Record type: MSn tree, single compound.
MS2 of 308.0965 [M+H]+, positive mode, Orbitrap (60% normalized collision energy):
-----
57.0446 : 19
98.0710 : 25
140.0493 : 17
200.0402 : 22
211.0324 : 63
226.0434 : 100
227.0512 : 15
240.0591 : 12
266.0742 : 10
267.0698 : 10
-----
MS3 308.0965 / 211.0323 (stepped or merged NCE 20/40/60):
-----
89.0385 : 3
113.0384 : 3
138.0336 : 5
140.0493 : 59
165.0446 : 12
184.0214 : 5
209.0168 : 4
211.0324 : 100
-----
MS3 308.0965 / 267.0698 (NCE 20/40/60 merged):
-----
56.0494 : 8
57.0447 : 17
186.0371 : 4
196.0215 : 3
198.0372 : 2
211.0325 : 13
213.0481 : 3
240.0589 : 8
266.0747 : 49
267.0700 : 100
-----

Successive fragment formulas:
C16H14N5S+, minus C4H7N3 gives C12H7N2S+
C16H14N5S+, minus C2H3N gives C14H11N4S+
formula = C16H13N5S
smiles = c1(N)cc(C)nn1-c1ncnc2scc(-c3ccccc3)c12
